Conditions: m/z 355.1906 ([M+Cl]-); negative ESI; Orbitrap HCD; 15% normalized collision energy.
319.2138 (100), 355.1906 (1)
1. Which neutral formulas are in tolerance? C17H28N4O2 (-0.1 ppm), C17H36OS2 (+1.4 ppm), C16H32O6 (+4.1 ppm); 7 CHNOPSFCl formulas within 5 ppm
2. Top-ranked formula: C17H28N4O2
3. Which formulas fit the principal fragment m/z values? 319.2138 C17H27N4O2-
4. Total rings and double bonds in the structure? 6
5. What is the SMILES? CN1CC(C(=O)Nc2cc(C(C)(C)C)nn2C(C)(C)C)CC1=O
